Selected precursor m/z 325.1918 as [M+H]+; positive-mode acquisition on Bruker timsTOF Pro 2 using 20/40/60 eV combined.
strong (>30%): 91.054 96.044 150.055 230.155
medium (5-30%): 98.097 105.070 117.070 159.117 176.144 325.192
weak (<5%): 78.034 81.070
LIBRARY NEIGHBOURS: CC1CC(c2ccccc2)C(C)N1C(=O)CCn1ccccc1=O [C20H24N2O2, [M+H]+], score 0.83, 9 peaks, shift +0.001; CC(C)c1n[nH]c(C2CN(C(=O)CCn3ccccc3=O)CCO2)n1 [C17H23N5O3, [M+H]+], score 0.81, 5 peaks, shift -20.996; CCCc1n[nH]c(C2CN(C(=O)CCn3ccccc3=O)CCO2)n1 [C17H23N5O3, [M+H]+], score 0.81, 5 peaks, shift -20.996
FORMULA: C20H24N2O2
FRAGMENTS: 230.155 C15H20NO+; 176.144 C12H18N+; 150.055 C8H8NO2+; 96.044 C5H6NO+; 91.054 C7H7+
SMILES: CC1(c2ccccc2)CCCN(C(=O)CCn2ccccc2=O)C1
